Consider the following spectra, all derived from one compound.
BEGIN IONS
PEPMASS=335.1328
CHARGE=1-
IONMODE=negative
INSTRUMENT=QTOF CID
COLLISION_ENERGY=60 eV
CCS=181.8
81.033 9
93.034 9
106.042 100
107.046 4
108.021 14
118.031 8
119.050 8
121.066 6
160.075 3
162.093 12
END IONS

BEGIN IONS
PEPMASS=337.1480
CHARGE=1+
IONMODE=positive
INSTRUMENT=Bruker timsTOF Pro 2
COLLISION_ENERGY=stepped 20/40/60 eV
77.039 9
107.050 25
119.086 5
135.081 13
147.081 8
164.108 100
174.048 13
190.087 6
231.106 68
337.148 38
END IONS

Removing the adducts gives 336.1401 from 335.1328 as [M-H]-, 336.1407 from 337.1480 as [M+H]+.
Formula: C16H18F2N4O2
Fragments: from the [M+H]+ precursor, 231.106 C9H13F2N4O+; 190.087 C11H12NO2+; 174.048 C6H6F2N3O+
Smiles: CC1COc2ccccc2CN1C(=O)Nc1cnn(CC(F)F)c1
